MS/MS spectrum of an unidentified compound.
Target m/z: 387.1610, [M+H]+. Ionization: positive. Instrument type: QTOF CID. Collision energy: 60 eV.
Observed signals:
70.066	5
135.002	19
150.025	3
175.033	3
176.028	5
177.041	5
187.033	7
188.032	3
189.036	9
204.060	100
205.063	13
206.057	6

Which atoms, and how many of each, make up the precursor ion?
C18H23N6O2S+
Which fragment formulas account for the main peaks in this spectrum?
204.060 C10H10N3S+; 187.033 C10H7N2S+; 176.028 C8H6N3S+; 135.002 C6H3N2S+; 70.066 C4H8N+
Determine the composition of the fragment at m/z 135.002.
C6H3N2S+
What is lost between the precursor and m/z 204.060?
C8H13N3O2
What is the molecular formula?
C18H22N6O2S
Which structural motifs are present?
amide, aniline nitrogen, pyrrolidine, thiophene, pyrimidine
SMILES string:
CC(C)c1noc(CCNC(=O)C2CCCN2c2ncnc3sccc23)n1
Which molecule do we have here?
N-{2-[3-(propan-2-yl)-1,2,4-oxadiazol-5-yl]ethyl}-1-{thieno[2,3-d]pyrimidin-4-yl}pyrrolidine-2-carboxamide
